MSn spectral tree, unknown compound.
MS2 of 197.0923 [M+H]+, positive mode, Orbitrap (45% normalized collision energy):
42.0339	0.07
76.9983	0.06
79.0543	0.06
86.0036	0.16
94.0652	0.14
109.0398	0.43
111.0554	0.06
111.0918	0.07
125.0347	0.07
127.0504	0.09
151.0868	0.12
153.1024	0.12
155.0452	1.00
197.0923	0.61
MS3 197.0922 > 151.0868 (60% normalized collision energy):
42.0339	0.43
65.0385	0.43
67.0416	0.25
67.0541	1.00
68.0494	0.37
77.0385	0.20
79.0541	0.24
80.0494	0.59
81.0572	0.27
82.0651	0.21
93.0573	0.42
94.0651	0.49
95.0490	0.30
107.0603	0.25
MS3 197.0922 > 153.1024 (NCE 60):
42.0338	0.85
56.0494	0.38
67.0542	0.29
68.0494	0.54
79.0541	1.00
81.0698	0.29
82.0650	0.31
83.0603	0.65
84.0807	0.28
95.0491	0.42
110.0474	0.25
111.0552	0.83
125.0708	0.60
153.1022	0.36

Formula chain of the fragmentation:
C9H13N2O3+ -(CH2O2)-> C8H11N2O+
C9H13N2O3+ -(CO2)-> C8H13N2O+
1. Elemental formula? C9H12N2O3
2. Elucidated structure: C1CCn2c(c(C(=O)O)n(C)c2=O)C1
